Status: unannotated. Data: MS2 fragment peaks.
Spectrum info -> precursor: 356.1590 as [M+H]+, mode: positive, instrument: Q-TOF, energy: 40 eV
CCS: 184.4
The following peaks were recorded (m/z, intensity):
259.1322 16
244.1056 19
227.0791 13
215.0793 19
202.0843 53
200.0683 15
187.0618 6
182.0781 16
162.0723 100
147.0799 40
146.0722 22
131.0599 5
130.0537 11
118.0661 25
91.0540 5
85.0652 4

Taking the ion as [M+H]+, the neutral mass is 356.1590 - 1.0073 = 355.1517 Da.
With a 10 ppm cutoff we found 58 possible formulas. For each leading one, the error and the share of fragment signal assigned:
C18H24F2NO2P +1.3 ppm, 99%
C17H20F3N3O2 +2.7 ppm, 100%
C15H17N9O2 +3.4 ppm, 100%
C17H23F2N3OS -3.6 ppm, 98%
Tied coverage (C17H20F3N3O2 / C15H17N9O2). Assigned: C17H20F3N3O2 | +2.7 ppm | RDBE 8
Product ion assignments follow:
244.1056 C11H13F3N3+, loss of C6H8O2
202.0843 C10H11F3N+, loss of C7H10N2O2
200.0683 C10H9F3N+, loss of C7H12N2O2
182.0781 C10H10F2N+, loss of C7H11FN2O2
131.0599 C8H7N2+, loss of C9H14F3NO2
91.0540 C7H7+, loss of C10H14F3N3O2; benzyl/tropylium
85.0652 C5H9O+, loss of C12H12F3N3O
Suggested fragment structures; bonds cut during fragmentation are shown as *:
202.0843 *CNc1ccccc1CCC(F)(F)F
200.0683 *CNc1ccccc1CCC(F)(F)F
91.0540 *Cc1ccccc1*
85.0652 *C1CCOCC1
Answer: C17H20F3N3O2, FC(F)(F)CCc1ccccc1NCc1noc(C2CCOCC2)n1
